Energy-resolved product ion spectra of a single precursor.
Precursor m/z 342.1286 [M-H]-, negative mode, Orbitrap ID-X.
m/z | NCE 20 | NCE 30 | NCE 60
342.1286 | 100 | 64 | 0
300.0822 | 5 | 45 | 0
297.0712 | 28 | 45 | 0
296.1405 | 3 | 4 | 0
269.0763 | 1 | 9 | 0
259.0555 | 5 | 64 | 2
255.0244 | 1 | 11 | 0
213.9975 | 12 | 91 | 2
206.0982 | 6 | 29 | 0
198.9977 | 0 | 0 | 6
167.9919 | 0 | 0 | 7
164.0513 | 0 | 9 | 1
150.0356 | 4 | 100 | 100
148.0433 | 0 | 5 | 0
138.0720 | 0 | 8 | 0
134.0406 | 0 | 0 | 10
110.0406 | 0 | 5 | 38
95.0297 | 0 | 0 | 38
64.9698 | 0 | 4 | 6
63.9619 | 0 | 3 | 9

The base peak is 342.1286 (C15H21FN3O3S-) when the collision energy is low and 150.0356 (C8H5FNO-) when it is high.
{"fragments": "300.0822 C12H15FN3O3S-, 297.0712 C13H14FN2O3S-, 259.0555 C10H12FN2O3S-, 255.0244 C10H8FN2O3S-, 213.9975 C8H5FNO3S-, 150.0356 C8H5FNO-, 110.0406 C6H5FN-, 95.0297 C6H4F-", "formula": "C15H22FN3O3S", "smiles": "c1c(F)ccc(NCC(=O)N(C)C)c1S(=O)(=O)NC1CC(C)C1"}
